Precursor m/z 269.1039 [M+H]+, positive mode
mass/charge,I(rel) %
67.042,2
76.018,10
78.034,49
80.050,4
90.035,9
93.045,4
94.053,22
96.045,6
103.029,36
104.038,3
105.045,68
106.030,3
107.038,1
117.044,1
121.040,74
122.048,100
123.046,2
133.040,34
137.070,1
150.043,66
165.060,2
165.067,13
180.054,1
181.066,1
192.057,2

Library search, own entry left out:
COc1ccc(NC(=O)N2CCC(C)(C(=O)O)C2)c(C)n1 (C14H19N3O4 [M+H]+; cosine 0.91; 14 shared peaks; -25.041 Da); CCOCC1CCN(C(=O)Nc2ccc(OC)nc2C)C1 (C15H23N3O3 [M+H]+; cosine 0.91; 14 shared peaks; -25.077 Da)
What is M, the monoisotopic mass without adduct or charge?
268.0960
Give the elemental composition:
C14H12N4O2
Which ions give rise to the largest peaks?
150.043 C7H6N2O2+; 122.048 C6H6N2O+; 121.040 C6H5N2O+; 105.045 C6H5N2+; 78.034 C5H4N+
List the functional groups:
amide; methoxy; nitrile; pyridine
Annotated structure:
COc1ccc(NC(=O)c2ccc(C#N)cn2)c(C)n1
MS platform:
Bruker timsTOF Pro 2
Which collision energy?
60 eV
CCS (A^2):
164.7
